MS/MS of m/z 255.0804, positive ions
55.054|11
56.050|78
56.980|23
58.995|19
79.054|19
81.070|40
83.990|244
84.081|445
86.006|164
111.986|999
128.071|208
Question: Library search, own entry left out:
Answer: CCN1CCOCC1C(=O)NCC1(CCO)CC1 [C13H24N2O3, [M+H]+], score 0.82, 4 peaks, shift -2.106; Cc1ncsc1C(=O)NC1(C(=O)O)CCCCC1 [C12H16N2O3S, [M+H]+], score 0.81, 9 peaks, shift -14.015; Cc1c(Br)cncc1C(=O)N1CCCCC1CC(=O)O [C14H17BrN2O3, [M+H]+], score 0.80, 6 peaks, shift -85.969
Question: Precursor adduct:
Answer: [M+H]+
Question: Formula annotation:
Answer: C11H14N2O3S
Question: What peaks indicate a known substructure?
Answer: 84.081 = tetrahydropyridinium (piperidine type)
Question: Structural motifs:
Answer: carboxylic acid, amide, piperidine, thiazole
Question: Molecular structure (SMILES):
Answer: C1CCCC(CC(=O)O)N1C(=O)c1cncs1
Question: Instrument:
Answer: Orbitrap ID-X
Question: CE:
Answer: 60% (normalized)
